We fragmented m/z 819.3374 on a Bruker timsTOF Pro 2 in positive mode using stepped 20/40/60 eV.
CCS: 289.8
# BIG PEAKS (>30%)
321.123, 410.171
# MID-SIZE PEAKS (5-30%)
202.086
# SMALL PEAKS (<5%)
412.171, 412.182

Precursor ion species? [2M+H]+
MolecularFormula: C22H23N3O5
Deduced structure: COC(=O)CNC(=O)c1ccc(NC(=O)c2ccc(N3CCCCC3=O)cc2)cc1
Identity: methyl 2-({4-[4-(2-oxopiperidin-1-yl)benzamido]phenyl}formamido)acetate
